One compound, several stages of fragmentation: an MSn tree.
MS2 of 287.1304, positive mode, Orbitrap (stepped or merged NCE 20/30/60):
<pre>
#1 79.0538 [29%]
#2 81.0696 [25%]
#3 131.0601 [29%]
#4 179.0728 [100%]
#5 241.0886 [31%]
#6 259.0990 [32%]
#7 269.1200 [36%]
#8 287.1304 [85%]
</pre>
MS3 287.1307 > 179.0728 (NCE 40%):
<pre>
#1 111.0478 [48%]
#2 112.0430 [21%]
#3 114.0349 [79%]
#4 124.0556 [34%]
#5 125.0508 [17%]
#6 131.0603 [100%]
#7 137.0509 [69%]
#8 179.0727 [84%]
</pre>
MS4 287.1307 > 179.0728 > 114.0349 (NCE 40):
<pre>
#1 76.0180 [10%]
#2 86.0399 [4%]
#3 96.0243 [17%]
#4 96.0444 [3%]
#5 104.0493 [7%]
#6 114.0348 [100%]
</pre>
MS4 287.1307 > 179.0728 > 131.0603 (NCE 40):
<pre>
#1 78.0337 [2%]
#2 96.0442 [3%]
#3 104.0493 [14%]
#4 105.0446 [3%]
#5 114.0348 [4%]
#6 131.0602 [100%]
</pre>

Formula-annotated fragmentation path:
C15H16FN4O+ -(C7H8O)-> C8H8FN4+ -(FHN2)-> C8H7N2+
adduct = [M+H]+
formula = C15H15FN4O
smiles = O=C(Nc1ccn(-c2ncccc2F)n1)C1CC12CCC2
